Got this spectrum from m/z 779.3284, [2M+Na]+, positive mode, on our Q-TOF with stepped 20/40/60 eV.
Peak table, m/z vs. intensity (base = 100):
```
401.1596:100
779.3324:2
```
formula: C21H22N4O3
